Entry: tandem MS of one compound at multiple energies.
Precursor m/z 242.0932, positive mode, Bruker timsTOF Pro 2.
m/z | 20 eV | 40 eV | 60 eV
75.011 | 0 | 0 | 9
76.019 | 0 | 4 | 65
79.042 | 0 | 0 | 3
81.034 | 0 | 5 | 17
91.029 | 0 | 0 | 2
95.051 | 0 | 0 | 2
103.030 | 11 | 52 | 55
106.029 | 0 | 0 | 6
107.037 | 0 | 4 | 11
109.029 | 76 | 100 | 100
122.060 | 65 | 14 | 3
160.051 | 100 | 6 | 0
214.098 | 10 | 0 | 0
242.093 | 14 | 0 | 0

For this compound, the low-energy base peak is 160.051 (C8H6N3O+) and the high-energy base peak is 109.029 (C6H5O2+).
adduct: [M+H]+
formula: C13H11N3O2
name: N-(4-cyanopyridin-2-yl)-N,3-dimethylfuran-2-carboxamide
smiles: Cc1ccoc1C(=O)N(C)c1cc(C#N)ccn1
